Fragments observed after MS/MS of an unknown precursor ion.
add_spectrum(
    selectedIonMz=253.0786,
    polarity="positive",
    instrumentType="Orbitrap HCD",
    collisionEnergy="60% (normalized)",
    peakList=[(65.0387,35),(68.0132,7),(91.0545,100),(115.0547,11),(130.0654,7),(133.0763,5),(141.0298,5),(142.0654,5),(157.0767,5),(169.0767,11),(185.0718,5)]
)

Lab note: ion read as [M+H]+, so M = 253.0786 - 1.0073 = 252.0713 Da.
Even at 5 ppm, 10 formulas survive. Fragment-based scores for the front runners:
C12H10F2N2O2 +1.1 ppm, 98%
C15H12N2S -3.2 ppm, 92%
C9H11F3N2O3 -3.4 ppm, 86%
C7H11ClF2N6 +4.5 ppm, 86%
Preferred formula C12H10F2N2O2 -- +1.1 ppm, RDBE 8, strongest fragment support.
Can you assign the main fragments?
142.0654 C10H8N+, loss of C2H3F2NO2
91.0545 C7H7+, loss of C5H4F2N2O2
Compound: c1(C)ccccc1-n1ncc(C(=O)O)c1C(F)F; Formula: C12H10F2N2O2
